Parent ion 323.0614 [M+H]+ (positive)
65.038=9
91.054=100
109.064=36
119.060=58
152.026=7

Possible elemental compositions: C15H15ClN2O2S (-0.5 ppm), C14H17Cl2FO3 (+0.8 ppm), C11H16FN2O4PS (-3.5 ppm), C18H8F2N2O2 (-3.9 ppm), C8H18Cl2FN4O2P (+4.0 ppm); 47 CHNOPSFCl formulas within 5 ppm
Deduce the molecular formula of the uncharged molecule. C15H15ClN2O2S
Structure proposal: CN=C(NS(=O)(=O)c1ccc(C)cc1)c1ccc(Cl)cc1
MS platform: Orbitrap ID-X
CE: NCE 60
